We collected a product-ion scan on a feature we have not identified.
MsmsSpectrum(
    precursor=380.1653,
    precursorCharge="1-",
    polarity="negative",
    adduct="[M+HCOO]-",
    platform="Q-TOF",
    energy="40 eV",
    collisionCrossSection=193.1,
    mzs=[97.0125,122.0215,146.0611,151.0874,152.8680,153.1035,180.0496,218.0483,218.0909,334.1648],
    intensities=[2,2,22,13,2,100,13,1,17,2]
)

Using [M+HCOO]-, the arithmetic 380.1653 - 44.9982 gives 335.1671 Da for M.
formula_candidates=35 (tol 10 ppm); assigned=C17H25N3O2S; error=+1.0 ppm; rdbe=7
Product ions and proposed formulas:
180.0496 C9H10NOS-, loss of C9H16N2O3
153.1035 C8H13N2O-, loss of C10H13NO3S
151.0874 C8H11N2O-, loss of C10H15NO3S
With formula C17H25N3O2S, the structure that explains the spectrum is CCC(NC(=O)N1CCCC2C(=O)N(C)CC21)c1csc(C)c1.
